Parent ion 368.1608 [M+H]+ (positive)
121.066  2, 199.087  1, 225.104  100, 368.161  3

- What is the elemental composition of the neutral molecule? C20H21N3O4
- Ion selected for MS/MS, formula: C20H22N3O4+
- Product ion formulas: 225.104 C14H13N2O+
- Unsaturation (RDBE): 12
- Name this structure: 1-({1-[4-(pyridine-4-amido)phenyl]ethyl}carbamoyl)cyclobutane-1-carboxylic acid
- Proposed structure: CC(NC(=O)C1(C(=O)O)CCC1)c1ccc(NC(=O)c2ccncc2)cc1
- Instrument: Bruker timsTOF Pro 2
- Which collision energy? 20 eV
- Collision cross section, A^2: 179.4
